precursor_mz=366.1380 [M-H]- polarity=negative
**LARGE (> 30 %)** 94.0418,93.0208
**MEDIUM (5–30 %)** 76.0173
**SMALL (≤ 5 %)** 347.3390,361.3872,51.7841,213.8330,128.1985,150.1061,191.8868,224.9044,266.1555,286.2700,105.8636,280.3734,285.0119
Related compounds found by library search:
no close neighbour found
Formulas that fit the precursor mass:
C14H21F4N5S (-0.3 ppm), C16H19F2N5O3 (-0.9 ppm), C16H24F3NO3S (+6.5 ppm); 76 CHNOPSFCl formulas within 10 ppm
Assigned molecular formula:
C16H19F2N5O3
What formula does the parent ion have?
C16H18F2N5O3-
In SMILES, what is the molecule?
COCc1nc2n(n1)CC(NC(=O)c1ccc(OCC(F)F)nc1)CC2
Which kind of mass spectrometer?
Bruker timsTOF Pro 2
Energy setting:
60 eV
Collision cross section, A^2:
205.9
